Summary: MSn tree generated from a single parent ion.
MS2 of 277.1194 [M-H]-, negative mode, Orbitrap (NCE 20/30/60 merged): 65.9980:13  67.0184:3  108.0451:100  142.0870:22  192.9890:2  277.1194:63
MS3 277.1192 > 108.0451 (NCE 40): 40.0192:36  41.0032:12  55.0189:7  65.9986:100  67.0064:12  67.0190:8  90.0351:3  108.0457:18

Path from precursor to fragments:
C14H17N2O4- -(C8H11NO3)-> C6H6NO-
1. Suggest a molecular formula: C14H18N2O4
2. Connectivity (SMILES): n1oc(C2CC2)cc1C(=O)N1CCC(CC(=O)O)CC1
